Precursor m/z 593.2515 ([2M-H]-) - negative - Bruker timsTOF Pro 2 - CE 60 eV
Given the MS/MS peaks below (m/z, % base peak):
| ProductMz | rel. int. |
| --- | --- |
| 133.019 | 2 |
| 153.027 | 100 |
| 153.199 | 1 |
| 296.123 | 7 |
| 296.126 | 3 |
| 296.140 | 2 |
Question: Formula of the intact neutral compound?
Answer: C14H17F2N3O2
Question: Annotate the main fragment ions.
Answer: 153.027 C7H3F2N2-
Question: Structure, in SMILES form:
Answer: CCONC(=O)C(C(C)C)n1cnc2cc(F)c(F)cc21
